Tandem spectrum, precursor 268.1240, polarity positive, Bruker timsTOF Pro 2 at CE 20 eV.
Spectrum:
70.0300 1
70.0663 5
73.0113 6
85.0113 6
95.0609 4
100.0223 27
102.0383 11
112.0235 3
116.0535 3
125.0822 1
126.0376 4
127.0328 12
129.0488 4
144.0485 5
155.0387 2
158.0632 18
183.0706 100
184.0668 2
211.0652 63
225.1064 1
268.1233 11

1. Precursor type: [M+H]+
2. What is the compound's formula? C11H17N5OS
3. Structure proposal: n1nnn(C2CC2)c1CSC(C)C(=O)NC1CC1
